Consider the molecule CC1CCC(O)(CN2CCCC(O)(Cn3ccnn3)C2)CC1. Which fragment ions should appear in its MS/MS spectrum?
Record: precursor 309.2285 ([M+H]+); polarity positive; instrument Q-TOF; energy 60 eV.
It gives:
TALL, above 30% of base peak: 81.070 [C6H9+],96.081 [C6H10N+],98.097 [C6H12N+],108.082 [C7H10N+],109.102 [C8H13+],110.097 [C7H12N+],126.092 [C7H12NO+],206.191 [C14H24N+]
